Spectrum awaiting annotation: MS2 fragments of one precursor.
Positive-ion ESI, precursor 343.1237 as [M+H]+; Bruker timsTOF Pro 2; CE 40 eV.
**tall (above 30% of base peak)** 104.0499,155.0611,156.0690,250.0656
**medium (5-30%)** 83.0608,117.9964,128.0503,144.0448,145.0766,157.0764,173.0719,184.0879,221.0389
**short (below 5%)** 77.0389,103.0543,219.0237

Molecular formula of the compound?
C17H18N4O2S
Structure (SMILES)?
CN(C(C)(C#N)C1CC1)S(=O)(=O)c1cnc(-c2ccccc2)nc1
